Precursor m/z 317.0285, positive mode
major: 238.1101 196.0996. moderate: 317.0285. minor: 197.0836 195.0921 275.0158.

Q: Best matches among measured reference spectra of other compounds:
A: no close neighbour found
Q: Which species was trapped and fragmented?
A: [M+H]+
Q: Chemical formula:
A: C15H13BrN2O
Q: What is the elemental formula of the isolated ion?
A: C15H14BrN2O+
Q: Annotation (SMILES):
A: CC(=O)Nc1ccc2c(c1)c1cc(Br)ccc1n2C
Q: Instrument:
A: Orbitrap ID-X
Q: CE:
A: NCE 30%
